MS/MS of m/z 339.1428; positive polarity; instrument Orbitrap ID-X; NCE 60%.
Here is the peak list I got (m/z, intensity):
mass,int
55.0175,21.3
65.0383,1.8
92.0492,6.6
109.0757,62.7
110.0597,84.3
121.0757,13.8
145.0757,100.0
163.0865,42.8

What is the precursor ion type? [M+H]+
Provide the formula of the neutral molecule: C16H17F3N4O
Substructures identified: amide; pyridine; pyrazole; trifluoromethyl
SMILES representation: Cc1ccnc(NC(=O)CCn2nc(C(F)(F)F)cc2C2CC2)c1
